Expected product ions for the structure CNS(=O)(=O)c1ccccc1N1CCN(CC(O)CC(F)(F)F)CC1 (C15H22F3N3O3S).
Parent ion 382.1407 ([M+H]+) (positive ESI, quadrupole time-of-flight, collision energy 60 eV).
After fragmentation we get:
77.038 <24>[C6H5+]  91.054 <21>  104.050 <44>[C7H6N+]  109.011 <79>  117.057 <52>[C8H7N+]  118.065 <37>[C8H8N+]  130.065 <40>[C9H8N+]  131.073 <20>[C9H9N+]  132.081 <45>[C9H10N+]  136.022 <100>  145.077 <77>  148.022 <32>  149.029 <35>[C8H7NS+]  150.038 <54>[C8H8NS+]  152.069 <27>[C6H9F3N+]  159.092 <42>[C10H11N2+]  160.100 <38>[C10H12N2+]  162.038 <72>  189.048 <40>  203.064 <42>
